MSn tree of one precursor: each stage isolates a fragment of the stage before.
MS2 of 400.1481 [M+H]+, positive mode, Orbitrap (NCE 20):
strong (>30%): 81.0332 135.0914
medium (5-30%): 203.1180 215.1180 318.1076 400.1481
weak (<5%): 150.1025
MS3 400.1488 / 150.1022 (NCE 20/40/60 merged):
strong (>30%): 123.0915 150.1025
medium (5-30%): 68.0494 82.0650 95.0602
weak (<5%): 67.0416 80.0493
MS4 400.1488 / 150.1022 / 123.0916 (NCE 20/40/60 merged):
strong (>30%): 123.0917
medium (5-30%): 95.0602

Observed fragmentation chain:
C21H23FN3O2S+, minus C13H11FO2S gives C8H12N3+, minus CHN gives C7H11N2+
Predicted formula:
C21H22FN3O2S
Resolved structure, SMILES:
Cn1nc(CN(Cc2ccco2)C(=O)CSc2ccc(F)cc2)c2c1CCC2
